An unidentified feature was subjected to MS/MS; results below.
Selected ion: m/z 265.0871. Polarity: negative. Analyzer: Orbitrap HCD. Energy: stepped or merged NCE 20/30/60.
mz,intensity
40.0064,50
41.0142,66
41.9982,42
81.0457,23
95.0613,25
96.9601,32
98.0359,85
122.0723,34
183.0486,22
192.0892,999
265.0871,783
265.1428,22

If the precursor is [M-H]-, then M = 265.0871 + 1.0073 = 266.0944 Da.
Formula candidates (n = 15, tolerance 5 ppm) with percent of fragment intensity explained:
C8H16FN4O3P -0.1 ppm, 25%
C7H12F2N6O3 +1.8 ppm, 24%
C10H14N6OS -2.3 ppm, 96%
C12H15ClN4O +3.5 ppm, 24%
In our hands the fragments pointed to C10H14N6OS: -2.3 ppm, RDBE 7.
Fragment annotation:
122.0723 C6H8N3-, loss of C4H5N3OS
41.9982 CNO-, loss of C9H13N5S; cyanate
41.0142 CHN2-, loss of C9H12N4OS
Substructures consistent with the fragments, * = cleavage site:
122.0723 *N(C)Cc1cnn(C)c1
Spectrum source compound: Cc1nnc(NC(=O)N(C)Cc2cnn(C)c2)s1, C10H14N6OS.
